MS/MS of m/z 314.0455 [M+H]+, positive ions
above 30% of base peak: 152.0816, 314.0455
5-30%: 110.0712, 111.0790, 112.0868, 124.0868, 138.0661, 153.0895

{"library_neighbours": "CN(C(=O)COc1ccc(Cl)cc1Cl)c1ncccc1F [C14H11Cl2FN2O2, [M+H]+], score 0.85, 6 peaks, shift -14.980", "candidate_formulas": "C13H13Cl2N3O2 (-0.8 ppm), C10H16ClNO6S (-1.5 ppm), C8H10ClF2N5O4 (-2.3 ppm); 32 CHNOPSFCl formulas within 5 ppm", "formula": "C13H13Cl2N3O2", "fragments": "153.0895 C7H11N3O+, 152.0816 C7H10N3O+, 124.0868 C6H10N3+", "smiles": "Cc1cc(NC(=O)COc2ccc(Cl)cc2Cl)n(C)n1", "instrument": "Orbitrap ID-X", "collision_energy": "NCE 30%"}
